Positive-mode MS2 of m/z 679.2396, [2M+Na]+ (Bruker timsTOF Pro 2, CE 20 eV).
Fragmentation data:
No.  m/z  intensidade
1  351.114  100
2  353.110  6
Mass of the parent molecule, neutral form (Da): 328.1245
Proposed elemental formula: C18H20N2O2S
Precursor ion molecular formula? C36H40N4NaO4S2+
Product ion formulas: 351.114 C18H20N2NaO2S+
Unsaturation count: 10
